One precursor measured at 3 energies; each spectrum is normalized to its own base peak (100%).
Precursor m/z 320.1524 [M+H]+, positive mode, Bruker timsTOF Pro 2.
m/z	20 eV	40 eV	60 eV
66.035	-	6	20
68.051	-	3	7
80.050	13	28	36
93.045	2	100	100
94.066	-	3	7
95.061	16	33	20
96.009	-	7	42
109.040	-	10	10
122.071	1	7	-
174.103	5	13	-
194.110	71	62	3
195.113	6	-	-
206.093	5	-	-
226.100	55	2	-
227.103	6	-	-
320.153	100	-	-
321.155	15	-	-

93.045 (C5H5N2+) becomes the base peak at high energy, while 320.153 (C15H19FN5O2+) holds that role at low energy.
formula: C15H18FN5O2
name: N-{[(2S,4S)-4-fluoro-1-[(pyrimidin-5-yl)methyl]pyrrolidin-2-yl]methyl}-N-methyl-1,2-oxazole-3-carboxamide
smiles: CN(CC1CC(F)CN1Cc1cncnc1)C(=O)c1ccon1
